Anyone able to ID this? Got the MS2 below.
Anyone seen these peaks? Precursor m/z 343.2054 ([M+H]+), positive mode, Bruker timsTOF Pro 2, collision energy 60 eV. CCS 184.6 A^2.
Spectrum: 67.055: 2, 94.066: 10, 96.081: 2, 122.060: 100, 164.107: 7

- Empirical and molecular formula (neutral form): C17H30N2O3S
- Propose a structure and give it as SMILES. CCC(CC)(CNC(=O)c1cc(C)n(C(C)C)c1C)S(C)(=O)=O
